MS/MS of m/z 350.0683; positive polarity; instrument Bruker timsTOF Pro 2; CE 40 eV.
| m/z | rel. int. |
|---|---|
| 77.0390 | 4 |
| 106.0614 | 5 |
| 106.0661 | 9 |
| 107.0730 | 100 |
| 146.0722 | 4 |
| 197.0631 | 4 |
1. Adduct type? [M+H]+
2. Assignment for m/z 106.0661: C7H8N+
3. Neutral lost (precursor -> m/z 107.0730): C9H7O6S
4. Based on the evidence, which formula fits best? C16H15NO6S
5. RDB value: 10
6. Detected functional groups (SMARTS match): carboxylic acid, aniline nitrogen, sulfonamide, benzene ring
7. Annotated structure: Cc1ccc(NS(=O)(=O)c2cc3c(c(C(=O)O)c2)OCCO3)cc1
